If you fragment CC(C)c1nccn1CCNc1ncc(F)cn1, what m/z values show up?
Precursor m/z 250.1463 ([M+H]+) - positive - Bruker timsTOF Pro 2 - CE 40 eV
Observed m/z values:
140.0622 100 [C6H7FN3+], 138.0467 3 [C6H5FN3+], 114.0470 16 [C4H5FN3+], 113.0514 19, 111.0921 12 [C6H11N2+], 99.0378 5, 98.0405 15, 97.0204 4 [C4H2FN2+], 96.0688 3, 87.0358 2, 86.0407 3
